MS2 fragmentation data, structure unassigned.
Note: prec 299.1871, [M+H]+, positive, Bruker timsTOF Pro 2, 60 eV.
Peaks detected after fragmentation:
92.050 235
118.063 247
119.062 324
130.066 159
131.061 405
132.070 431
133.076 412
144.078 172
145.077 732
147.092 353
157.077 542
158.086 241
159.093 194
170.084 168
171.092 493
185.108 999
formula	C17H22N4O
smiles	CCc1nnc(CN2CCN(CC3CC3)c3ccccc32)o1
